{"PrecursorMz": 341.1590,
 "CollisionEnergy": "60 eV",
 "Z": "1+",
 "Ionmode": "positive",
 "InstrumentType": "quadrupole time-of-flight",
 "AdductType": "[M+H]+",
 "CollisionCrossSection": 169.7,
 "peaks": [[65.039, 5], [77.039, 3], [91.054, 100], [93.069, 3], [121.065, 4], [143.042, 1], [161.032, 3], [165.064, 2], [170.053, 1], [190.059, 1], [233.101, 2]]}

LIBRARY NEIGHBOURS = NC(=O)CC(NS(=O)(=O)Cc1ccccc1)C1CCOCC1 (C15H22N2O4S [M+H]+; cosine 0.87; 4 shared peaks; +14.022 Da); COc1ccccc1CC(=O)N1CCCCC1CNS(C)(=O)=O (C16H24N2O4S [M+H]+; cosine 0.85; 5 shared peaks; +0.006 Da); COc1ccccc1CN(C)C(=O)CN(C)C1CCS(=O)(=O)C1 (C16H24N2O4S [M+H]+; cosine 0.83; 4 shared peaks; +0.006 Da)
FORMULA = C16H19F3N4O
PRECURSOR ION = C16H20F3N4O+
SMILES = O(C)c1ccccc1CN(C)c1nc(N(C)C)cc(C(F)(F)F)n1
